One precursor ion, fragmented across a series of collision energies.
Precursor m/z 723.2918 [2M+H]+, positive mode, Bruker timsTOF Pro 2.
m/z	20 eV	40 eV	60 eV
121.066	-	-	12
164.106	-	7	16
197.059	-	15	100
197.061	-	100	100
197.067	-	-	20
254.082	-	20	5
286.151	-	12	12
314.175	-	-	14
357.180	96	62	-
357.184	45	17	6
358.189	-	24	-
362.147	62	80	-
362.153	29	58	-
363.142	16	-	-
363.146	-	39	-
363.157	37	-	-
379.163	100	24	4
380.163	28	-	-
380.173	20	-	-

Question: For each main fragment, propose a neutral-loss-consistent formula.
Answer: 254.082 C15H12NO3+, 197.059 C13H9O2+
Question: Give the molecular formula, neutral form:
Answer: C21H19N3O3
Question: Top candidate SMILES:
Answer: O=C(CNC(=O)c1ccc(Oc2ccccc2)cc1)NCc1ccncc1
Question: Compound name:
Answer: 2-[(4-phenoxyphenyl)formamido]-N-[(pyridin-4-yl)methyl]acetamide
